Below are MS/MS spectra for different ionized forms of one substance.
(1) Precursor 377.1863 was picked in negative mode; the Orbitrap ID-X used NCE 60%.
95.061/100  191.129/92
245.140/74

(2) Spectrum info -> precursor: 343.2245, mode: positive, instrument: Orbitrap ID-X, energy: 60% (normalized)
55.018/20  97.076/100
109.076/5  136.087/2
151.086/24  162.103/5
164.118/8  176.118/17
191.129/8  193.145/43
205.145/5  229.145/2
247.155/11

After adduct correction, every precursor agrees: 342.2169 from 377.1863 as [M+Cl]-; 342.2172 from 343.2245 as [M+H]+.
Give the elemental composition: C18H26N6O. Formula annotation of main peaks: from the [M+Cl]- precursor, 245.140 C13H17N4O-, 95.061 C5H7N2-. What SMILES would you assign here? Cc1cc(C)n(CCC(=O)N2CCCC(c3n[nH]c(C4CC4)n3)C2)n1. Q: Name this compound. 1-[3-(5-CYCLOPROPYL-4H-1,2,4-TRIAZOL-3-YL)PIPERIDIN-1-YL]-3-(3,5-DIMETHYL-1H-PYRAZOL-1-YL)PROPAN-1-ONE.
